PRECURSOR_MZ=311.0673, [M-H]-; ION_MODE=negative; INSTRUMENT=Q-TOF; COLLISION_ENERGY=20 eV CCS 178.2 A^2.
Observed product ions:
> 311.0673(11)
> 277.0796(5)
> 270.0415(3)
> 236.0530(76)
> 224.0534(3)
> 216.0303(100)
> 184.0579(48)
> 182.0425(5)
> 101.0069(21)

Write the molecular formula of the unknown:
C14H14F2N2O2S
Predicted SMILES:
Cc1nocc1CSCC(=O)NCc1cc(F)cc(F)c1
Can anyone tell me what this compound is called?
N-[(3,5-difluorophenyl)methyl]-2-{[(3-methyl-1,2-oxazol-4-yl)methyl]sulfanyl}acetamide
